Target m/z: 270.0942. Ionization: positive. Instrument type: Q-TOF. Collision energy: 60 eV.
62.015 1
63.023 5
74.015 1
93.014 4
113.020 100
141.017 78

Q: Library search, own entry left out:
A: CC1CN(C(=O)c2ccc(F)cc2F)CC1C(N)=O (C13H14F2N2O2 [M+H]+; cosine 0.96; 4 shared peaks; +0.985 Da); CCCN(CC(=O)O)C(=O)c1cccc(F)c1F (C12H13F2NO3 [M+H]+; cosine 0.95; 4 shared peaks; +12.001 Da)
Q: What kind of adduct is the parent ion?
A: [M+H]+
Q: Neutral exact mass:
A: 269.0863
Q: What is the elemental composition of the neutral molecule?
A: C13H13F2NO3
Q: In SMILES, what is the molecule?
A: CC1C(C(=O)O)CCN1C(=O)c1c(F)cccc1F
